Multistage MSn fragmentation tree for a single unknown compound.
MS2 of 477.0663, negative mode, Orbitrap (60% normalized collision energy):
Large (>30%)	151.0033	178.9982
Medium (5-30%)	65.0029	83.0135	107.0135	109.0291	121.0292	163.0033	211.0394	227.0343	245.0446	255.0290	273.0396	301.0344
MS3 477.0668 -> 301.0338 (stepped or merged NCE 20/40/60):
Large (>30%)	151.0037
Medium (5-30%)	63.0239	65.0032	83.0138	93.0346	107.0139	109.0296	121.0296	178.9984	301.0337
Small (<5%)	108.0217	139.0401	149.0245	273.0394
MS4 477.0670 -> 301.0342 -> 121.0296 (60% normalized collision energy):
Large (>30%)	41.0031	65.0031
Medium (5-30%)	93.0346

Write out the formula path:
C21H17O13- -(C6H8O6)-> C15H9O7-
{"adduct": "[M-H]-", "formula": "C21H18O13", "class": "Flavonoids / Flavonoid glycosides", "np_class": "Shikimates and Phenylpropanoids > Flavonoids > Flavonols", "name": "quercetin 3-O-glucuronide", "smiles": "c1(-c2oc3cc(O)cc(O)c3c(=O)c2OC2OC(C(=O)O)C(O)C(O)C2O)ccc(O)c(O)c1", "reported_from": "Vitis vinifera, Betula pendula and others"}
